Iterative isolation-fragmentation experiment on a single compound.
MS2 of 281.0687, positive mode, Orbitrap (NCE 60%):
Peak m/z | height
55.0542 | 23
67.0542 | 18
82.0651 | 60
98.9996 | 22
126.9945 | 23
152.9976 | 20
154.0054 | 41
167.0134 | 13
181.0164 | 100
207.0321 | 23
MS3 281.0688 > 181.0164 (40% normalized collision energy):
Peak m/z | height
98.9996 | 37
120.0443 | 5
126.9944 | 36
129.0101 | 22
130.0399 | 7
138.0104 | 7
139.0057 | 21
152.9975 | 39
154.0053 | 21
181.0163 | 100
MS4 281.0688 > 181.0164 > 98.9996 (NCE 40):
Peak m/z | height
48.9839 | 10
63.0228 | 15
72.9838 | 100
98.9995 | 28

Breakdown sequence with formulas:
C13H14ClN2O3+ -(C5H8O2)-> C8H6ClN2O+
adduct	[M+H]+
formula	C13H13ClN2O3
smiles	O=C(O)C1CCN(c2noc3ccc(Cl)cc23)CC1
name	1-(5-chloro-1,2-benzoxazol-3-yl)piperidine-4-carboxylic acid
